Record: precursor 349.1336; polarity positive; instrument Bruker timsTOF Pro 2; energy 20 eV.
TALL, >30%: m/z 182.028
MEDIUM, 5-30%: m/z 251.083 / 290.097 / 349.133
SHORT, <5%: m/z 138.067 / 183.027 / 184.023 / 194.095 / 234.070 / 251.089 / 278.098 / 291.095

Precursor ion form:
[M+H]+
What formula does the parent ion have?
C16H21N4O3S+
m/z 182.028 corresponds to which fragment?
C8H8NO2S+
Best-fit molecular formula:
C16H20N4O3S
Detected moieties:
amide; pyrrolidine; thiophene
Write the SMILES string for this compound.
CCc1nc(C2CCCN2C(=O)c2ccc(CNC(C)=O)s2)no1
